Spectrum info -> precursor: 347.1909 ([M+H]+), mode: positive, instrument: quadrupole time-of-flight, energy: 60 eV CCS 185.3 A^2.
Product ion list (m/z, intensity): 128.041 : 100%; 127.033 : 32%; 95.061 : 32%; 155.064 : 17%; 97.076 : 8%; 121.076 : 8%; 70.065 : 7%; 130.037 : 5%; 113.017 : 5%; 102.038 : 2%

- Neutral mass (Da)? 346.1827
- Parent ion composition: C18H27N4OS+
- Can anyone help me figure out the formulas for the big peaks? 155.064 C7H11N2S+, 128.041 C5H8N2S+, 127.033 C5H7N2S+, 121.076 C7H9N2+, 113.017 C4H5N2S+, 97.076 C5H9N2+, 95.061 C5H7N2+
- What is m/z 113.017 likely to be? C4H5N2S+
- What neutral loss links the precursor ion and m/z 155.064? C11H16N2O
- Which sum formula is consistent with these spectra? C18H26N4OS
- DBE: 8
- Groups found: thioether; imidazole
- Enter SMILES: Cc1nc(SC(C)c2nc(C3CC3)no2)n(C2CCCCC2)c1C
